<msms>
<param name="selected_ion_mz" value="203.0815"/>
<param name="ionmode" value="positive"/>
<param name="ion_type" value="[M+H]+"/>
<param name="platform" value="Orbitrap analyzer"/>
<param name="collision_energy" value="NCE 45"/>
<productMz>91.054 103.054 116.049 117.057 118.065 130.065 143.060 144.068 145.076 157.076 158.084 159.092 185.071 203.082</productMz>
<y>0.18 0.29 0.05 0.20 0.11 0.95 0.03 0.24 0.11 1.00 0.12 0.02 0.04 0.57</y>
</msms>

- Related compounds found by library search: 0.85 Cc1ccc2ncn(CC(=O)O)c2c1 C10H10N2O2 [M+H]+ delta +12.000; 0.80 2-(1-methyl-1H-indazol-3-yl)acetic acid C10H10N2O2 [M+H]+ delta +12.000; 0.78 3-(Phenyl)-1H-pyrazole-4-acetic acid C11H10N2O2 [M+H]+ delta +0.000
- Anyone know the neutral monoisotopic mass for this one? 202.0742
- Neutral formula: C11H10N2O2
- Assign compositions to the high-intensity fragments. 185.071 C11H9N2O+; 158.084 C10H10N2+; 157.076 C10H9N2+; 145.076 C9H9N2+; 144.068 C9H8N2+; 143.060 C9H7N2+
- Which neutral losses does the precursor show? H2O (water) to 185.071, CH2O2 (formic acid (or H2O + CO)) to 157.076, C2H4O2 (acetic acid) to 143.060
- Output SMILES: O=C(O)Cn1cncc1-c1ccccc1
- Give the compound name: 2-(5-phenyl-1H-imidazol-1-yl)acetic acid
